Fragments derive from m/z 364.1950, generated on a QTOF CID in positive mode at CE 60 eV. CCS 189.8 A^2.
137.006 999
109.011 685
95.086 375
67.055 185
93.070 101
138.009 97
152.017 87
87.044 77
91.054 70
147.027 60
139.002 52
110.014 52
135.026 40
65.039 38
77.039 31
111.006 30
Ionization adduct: [M+H]+
Mass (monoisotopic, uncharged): 363.1868
Composition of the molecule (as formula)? C20H29NO3S
Give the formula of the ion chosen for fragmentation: C20H30NO3S+
Which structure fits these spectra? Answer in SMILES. COC1C(C)C(NC(=O)c2ccccc2SCC2CCCO2)C1(C)C
Identify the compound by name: N-(3-methoxy-2,2,4-trimethylcyclobutyl)-2-{[(oxolan-2-yl)methyl]sulfanyl}benzamide
